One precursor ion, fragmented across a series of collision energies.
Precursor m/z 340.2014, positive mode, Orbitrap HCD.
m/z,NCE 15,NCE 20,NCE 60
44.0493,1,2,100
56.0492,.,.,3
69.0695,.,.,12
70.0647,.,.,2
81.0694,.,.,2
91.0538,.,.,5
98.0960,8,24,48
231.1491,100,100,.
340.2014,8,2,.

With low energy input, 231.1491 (C14H19N2O+) is the prominent product ion; with high energy input, 44.0493 (C2H6N+) is.
1. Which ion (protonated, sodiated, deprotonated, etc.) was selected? [M+H]+
2. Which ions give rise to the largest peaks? 231.1491 C14H19N2O+; 98.0960 C6H12N+; 69.0695 C5H9+; 44.0493 C2H6N+
3. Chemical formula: C20H25N3O2
4. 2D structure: Cc1cccc(OCC2CCCN(C(=O)NCc3ccccc3)C2)n1
